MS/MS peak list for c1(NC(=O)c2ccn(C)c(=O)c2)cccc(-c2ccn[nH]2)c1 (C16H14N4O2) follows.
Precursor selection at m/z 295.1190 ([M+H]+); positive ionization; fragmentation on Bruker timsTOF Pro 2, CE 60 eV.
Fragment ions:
78.035	30	C5H4N+
80.050	100	C5H6N+
84.045	17
89.039	22
108.045	15	C6H6NO+
109.052	68
115.055	13
116.050	40
127.055	9
130.066	12
131.061	15
140.050	10
143.061	15	C9H7N2+
152.062	10
153.066	9	C7H9N2O2+
154.066	23
CCS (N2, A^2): 162.3
